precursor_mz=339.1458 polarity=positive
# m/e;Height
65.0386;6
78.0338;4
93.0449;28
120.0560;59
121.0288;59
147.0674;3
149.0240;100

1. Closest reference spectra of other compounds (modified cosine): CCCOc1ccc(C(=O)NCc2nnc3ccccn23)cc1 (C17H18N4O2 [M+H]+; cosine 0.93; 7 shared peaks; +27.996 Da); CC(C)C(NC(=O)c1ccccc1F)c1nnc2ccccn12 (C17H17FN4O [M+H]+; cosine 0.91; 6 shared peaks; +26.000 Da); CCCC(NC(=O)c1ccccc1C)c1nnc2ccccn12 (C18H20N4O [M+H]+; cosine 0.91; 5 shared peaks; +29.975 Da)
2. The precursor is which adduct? [M+H]+
3. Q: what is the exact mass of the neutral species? 338.1379
4. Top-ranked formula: C18H18N4O3
5. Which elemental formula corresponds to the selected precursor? C18H19N4O3+
6. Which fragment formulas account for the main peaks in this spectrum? 149.0240 C8H5O3+, 121.0288 C7H5O2+, 120.0560 C6H6N3+
7. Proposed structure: CC(C)C(NC(=O)c1ccc2c(c1)OCO2)c1nnc2ccccn12
8. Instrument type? Bruker timsTOF Pro 2
9. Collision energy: 60 eV
10. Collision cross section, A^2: 183.5
